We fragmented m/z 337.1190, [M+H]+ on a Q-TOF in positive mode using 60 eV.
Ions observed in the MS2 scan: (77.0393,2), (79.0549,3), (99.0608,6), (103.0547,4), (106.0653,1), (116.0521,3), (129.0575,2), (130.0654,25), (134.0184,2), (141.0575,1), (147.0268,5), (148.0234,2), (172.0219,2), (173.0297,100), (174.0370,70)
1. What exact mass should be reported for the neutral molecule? 336.1108
2. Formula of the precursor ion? C17H19F2N2OS+
3. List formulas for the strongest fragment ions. 174.0370 C10H8NS+; 173.0297 C10H7NS+; 130.0654 C9H8N+
4. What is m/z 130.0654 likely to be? C9H8N+
5. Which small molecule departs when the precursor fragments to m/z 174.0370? C7H11F2NO
6. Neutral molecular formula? C17H18F2N2OS
7. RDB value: 9
8. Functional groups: amide, benzene ring, thiazole
9. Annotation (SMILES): O=C(NC(c1ccccc1)c1nccs1)C1CCC(F)(F)CC1
10. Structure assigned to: 4,4-difluoro-N-[phenyl(1,3-thiazol-2-yl)methyl]cyclohexane-1-carboxamide
